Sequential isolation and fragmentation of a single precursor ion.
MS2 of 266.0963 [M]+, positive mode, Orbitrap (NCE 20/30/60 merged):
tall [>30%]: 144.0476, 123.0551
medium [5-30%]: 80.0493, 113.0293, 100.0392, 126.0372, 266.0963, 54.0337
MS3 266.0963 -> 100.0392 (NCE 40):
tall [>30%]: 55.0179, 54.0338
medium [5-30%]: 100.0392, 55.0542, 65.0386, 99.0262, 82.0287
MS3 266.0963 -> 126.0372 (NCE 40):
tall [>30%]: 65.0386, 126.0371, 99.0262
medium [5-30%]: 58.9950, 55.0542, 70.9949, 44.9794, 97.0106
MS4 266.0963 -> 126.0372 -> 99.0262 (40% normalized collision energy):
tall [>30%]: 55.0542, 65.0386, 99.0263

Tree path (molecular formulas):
C12H16N3O2S+ -(C6H8N2O2)-> C6H8NS+ -(CHN)-> C5H7S+
Which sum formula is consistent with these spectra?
C12H16N3O2S+
Resolved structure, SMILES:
Cc1ncc(C[n+]2csc(CCO)c2C)c(=O)[nH]1
Identify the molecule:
Oxythiamine
